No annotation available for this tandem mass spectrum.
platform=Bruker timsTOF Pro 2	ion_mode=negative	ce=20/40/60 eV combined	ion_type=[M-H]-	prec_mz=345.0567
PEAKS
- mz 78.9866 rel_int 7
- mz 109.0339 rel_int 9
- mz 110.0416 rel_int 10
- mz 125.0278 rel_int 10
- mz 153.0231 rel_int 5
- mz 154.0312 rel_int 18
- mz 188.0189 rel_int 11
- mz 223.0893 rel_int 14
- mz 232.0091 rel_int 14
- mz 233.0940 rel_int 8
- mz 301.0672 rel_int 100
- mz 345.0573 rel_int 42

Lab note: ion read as [M-H]-, so M = 345.0567 + 1.0073 = 346.0640 Da.
122 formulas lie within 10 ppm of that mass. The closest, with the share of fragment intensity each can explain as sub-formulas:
C13H15FN2O6S +1.4 ppm, 100%
C10H16F2N2O7S -1.9 ppm, 100%
C9H20ClN4O4PS +2.4 ppm, 100%
C14H11FN6O2S -2.4 ppm, 100%
C15H12FN4O3P +2.5 ppm, 100%
Fragments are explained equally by C13H15FN2O6S and C10H16F2N2O7S; identified formula C13H15FN2O6S (+1.4 ppm, RDBE 7).
Main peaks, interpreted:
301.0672 C12H14FN2O4S-, loss of carbon dioxide (CO2)
223.0893 C11H12FN2O2-, loss of C2H2O4S
188.0189 C7H7FNO2S-, loss of C6H7NO4
110.0416 C6H5FN-, loss of C7H9NO6S
78.9866 CH3O2S-, loss of C12H11FN2O4
Fragment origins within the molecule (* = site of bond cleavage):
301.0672 *C1COCCN1C(=O)c1ccc(F)c(NS(C)(=O)=O)c1
223.0893 *Nc1cc(C(=O)N2CCOCC2*)ccc1F
188.0189 *c1ccc(F)c(NS(C)(=O)=O)c1
110.0416 *Nc1cc(*)ccc1F
Confirmed: CS(=O)(=O)Nc1cc(C(=O)N2CCOCC2C(=O)O)ccc1F (C13H15FN2O6S).
Stereochemistry: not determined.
